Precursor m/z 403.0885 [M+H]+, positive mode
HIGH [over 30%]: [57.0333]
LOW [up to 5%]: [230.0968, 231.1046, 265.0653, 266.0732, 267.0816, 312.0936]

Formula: C20H19ClN2O3S
Smiles: CCC(=O)c1cc(-c2ccc(Cl)cc2)n(-c2ccc(S(N)(=O)=O)cc2)c1C
Instrument: Orbitrap ID-X
Collision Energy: 60% (normalized)
